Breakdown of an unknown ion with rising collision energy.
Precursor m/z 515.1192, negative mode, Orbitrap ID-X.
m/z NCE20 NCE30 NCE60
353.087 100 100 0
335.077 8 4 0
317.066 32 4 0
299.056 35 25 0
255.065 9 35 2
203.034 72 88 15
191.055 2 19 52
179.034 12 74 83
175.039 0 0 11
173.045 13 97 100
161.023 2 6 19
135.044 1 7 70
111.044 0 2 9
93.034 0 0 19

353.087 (C16H17O9-) dominates at low energy and 173.045 (C7H9O5-) at high energy.
Q: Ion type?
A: [M-H]-
Q: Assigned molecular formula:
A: C25H24O12
Q: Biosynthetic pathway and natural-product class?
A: Shikimates and Phenylpropanoids > Phenylpropanoids (C6-C3)
Q: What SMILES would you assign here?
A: O=C(C=Cc1ccc(O)c(O)c1)OC1C(O)CC(OC(=O)C=Cc2ccc(O)c(O)c2)(C(=O)O)CC1O
Q: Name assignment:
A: 1,4-Dicaffeoylquinic acid
Q: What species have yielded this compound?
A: Echinacea angustifolia, Echinacea purpurea, Echinacea pallida, Cynara cardunculus, among others
